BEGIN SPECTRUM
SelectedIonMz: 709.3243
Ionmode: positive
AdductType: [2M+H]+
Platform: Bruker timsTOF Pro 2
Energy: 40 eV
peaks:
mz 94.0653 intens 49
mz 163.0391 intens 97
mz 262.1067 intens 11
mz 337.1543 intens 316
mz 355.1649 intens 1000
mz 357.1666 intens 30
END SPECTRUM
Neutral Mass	354.1580
Formula	C20H22N2O4
Smiles	O=C(c1ccc2c(c1)OCCO2)N1CCC(O)(Cc2ccncc2)CC1
